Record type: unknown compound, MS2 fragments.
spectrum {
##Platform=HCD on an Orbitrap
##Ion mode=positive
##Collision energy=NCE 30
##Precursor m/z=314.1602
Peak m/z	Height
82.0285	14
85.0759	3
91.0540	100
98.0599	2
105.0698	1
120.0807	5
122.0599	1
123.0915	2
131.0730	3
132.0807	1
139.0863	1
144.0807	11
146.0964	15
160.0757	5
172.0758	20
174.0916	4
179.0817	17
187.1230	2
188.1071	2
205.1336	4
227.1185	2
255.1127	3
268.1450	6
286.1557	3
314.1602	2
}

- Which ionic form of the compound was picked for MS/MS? [M+H]+
- Formula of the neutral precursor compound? C16H19N5O2
- Annotation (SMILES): Cn1cc(C(=O)NCC2CC(=O)N(Cc3ccccc3)C2)nn1
